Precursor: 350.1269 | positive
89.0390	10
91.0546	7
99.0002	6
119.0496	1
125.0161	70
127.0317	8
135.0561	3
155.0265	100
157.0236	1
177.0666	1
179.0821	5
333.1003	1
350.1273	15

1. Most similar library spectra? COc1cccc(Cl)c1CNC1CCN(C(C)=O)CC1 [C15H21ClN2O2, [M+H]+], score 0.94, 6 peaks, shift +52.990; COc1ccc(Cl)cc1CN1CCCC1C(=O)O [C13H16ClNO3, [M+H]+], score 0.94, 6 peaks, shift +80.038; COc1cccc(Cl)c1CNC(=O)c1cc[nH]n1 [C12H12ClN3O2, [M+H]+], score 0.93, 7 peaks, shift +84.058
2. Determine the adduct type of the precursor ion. [M+H]+
3. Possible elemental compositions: C17H20ClN3O3 (+0.9 ppm), C16H25Cl2NO3 (-4.4 ppm), C12H20ClF4N3O2 (+4.6 ppm), C11H20F4N3O3P (+5.1 ppm), C9H25FN5O2PS2 (+7.1 ppm); 80 CHNOPSFCl formulas within 10 ppm
4. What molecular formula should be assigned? C17H20ClN3O3
5. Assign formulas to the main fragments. 179.0821 C9H11N2O2+; 155.0265 C8H8ClO+; 135.0561 C7H7N2O+; 127.0317 C7H8Cl+; 125.0161 C7H6Cl+; 99.0002 C5H4Cl+; 91.0546 C7H7+; 89.0390 C7H5+
6. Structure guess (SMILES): COc1c(Cl)cccc1CNC(=O)c1n[nH]c2c1CC(C)OC2C
7. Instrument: Bruker timsTOF Pro 2
8. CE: 20/40/60 eV combined
9. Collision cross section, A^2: 183.8
